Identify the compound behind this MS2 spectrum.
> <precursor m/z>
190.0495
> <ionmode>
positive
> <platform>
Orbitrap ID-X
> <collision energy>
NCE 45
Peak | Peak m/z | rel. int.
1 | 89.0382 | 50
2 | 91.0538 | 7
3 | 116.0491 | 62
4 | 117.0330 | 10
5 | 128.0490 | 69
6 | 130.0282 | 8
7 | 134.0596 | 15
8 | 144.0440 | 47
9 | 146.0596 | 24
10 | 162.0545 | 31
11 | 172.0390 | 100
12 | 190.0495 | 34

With [M+H]+ as the ion type, we get M = 190.0495 - 1.0073 = 189.0422.
Accurate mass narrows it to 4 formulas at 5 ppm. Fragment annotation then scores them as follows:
C8H9F2NS -0.8 ppm, 13%
C10H7NO3 -2.0 ppm, 100%
C5H8ClN5O +2.6 ppm, 0%
C5H7F4NO2 +4.9 ppm, 0%
m/z 172.0390 cannot arise from C8H9F2NS, but from C10H7NO3 it is readily C10H6NO2+.
C10H7NO3 (-2.0 ppm, RDBE 8) gives the best fit to the product ions.
Annotated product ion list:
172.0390 C10H6NO2+, loss of water (H2O)
162.0545 C9H8NO2+, loss of carbon monoxide (CO)
144.0440 C9H6NO+, loss of formic acid (or H2O + CO) (CH2O2)
128.0490 C9H6N+, loss of CH2O3
116.0491 C8H6N+, loss of C2H2O3
To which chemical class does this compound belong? Organoheterocyclic compounds / Isoquinolines and derivatives
So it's O=C(O)c1c[nH]c(=O)c2ccccc12, which fits C10H7NO3.
